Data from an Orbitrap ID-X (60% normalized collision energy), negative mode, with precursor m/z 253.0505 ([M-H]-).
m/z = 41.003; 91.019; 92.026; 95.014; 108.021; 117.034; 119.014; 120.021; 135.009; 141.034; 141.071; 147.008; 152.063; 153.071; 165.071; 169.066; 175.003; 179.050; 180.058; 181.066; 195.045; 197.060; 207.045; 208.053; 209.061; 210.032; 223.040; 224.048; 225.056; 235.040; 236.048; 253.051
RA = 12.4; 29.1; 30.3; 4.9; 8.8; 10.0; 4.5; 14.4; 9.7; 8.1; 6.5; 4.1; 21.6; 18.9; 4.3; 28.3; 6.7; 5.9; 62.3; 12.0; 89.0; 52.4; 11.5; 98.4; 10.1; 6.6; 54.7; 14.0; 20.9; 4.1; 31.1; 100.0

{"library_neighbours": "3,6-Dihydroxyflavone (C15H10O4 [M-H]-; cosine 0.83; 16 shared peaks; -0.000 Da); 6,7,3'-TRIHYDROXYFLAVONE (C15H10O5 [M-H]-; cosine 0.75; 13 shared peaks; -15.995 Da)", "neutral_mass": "254.0579", "candidate_formulas": "C15H10O4 (-0.5 ppm), C9H11N4O3P (+3.5 ppm), C8H16ClN2O3P (-3.7 ppm), C10H13F3O2S (-4.2 ppm); 15 CHNOPSFCl formulas within 5 ppm", "formula": "C15H10O4", "precursor_ion": "C15H9O4-", "np_class": "Shikimates and Phenylpropanoids; Flavonoids", "smiles": "c1ccc(-c2oc3cc(O)ccc3c(=O)c2O)cc1", "name": "3,7-dihydroxyflavone", "reported_from": "Zuccagnia punctata"}
